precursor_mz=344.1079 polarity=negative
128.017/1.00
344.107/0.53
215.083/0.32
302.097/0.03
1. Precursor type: [M-H]-
2. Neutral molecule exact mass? 345.1147
3. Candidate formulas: C17H19N3O3S (+1.3 ppm), C18H12FN7 (+3.9 ppm), C17H19F4NS (-6.5 ppm), C12H23ClF2N3O2P (-9.5 ppm), C13H23Cl2F2N3O (-10.0 ppm); 73 CHNOPSFCl formulas within 10 ppm
4. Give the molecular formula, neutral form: C17H19N3O3S
5. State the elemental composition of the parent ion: C17H18N3O3S-
6. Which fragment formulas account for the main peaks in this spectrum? 302.097 C15H16N3O2S-, 215.083 C12H11N2O2-, 128.017 C5H6NOS-
7. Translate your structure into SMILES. Cc1sc(=O)n(CCC(=O)N2CCC(=O)Nc3ccccc32)c1C
8. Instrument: Bruker timsTOF Pro 2
9. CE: 20 eV
10. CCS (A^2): 175.0
